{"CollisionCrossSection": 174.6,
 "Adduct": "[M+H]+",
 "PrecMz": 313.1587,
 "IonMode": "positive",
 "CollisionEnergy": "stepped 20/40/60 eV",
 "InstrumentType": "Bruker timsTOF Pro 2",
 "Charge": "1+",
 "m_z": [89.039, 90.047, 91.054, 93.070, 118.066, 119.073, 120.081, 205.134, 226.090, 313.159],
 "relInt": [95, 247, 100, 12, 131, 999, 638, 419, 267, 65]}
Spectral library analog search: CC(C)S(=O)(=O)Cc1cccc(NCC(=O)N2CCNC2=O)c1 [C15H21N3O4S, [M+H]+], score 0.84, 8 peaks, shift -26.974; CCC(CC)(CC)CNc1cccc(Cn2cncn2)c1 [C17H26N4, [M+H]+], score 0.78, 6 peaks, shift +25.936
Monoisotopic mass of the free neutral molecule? 312.1508
Which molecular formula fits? C15H24N2O3S
What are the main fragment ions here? 205.134 C12H17N2O+; 120.081 C8H10N+; 119.073 C8H9N+
Substructures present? amide; sulfone; aniline nitrogen; benzene ring
Structure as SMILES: CCCNC(=O)CNc1cccc(CS(=O)(=O)C(C)C)c1
